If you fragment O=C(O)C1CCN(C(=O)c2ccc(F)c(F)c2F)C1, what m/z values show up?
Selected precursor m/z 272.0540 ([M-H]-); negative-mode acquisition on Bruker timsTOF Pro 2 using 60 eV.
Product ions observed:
- > 30 %: 111.0052
- 5–30 %: 90.9986 131.0115
